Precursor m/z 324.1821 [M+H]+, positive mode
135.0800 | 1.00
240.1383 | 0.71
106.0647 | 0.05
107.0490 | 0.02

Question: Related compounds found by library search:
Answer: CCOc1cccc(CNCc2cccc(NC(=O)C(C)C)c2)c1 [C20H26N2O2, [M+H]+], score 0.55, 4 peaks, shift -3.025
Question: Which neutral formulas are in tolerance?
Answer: C18H21N5O (+0.7 ppm), C10H22F5N5O (+1.2 ppm), C14H26FNO6 (+1.3 ppm), C18H29NS2 (+2.1 ppm), C16H26N3O2P (-4.5 ppm); 11 CHNOPSFCl formulas within 5 ppm
Question: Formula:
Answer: C18H21N5O
Question: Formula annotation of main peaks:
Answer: 240.1383 C16H18NO+; 135.0800 C9H11O+; 106.0647 C7H8N+
Question: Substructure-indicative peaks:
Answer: 107.0490 = hydroxybenzyl
Question: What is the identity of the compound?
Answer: N-{4-[(4-ethoxybenzyl)amino]benzyl}-1H-1,2,4-triazol-5-amine
Question: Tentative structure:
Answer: CCOc1ccc(CNc2ccc(CNc3ncn[nH]3)cc2)cc1
Question: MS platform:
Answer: Orbitrap ID-X
Question: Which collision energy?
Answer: NCE 20
